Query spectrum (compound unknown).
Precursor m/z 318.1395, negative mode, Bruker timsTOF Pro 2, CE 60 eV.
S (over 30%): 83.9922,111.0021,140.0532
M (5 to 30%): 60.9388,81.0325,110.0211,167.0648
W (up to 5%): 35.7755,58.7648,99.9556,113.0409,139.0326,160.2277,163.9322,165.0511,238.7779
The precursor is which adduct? [M-H]-
Write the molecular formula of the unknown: C15H21N5OS
Write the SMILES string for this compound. CC(C)n1ccc(NC(=O)Nc2nc3c(s2)CCC3(C)C)n1
